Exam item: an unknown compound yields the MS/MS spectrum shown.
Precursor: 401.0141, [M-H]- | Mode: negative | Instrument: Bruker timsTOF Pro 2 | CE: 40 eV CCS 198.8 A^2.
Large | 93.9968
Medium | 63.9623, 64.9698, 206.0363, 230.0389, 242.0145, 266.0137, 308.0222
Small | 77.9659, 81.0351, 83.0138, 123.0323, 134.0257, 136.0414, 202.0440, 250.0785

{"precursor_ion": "C16H15Cl2N2O4S-", "fragments": "93.9968 CH4NO2S-; 64.9698 HO2S-; 63.9623 O2S-", "formula": "C16H16Cl2N2O4S", "smiles": "CNS(=O)(=O)c1cc(C(=O)N2CCc3c(Cl)cc(Cl)cc3C2)c(C)o1"}
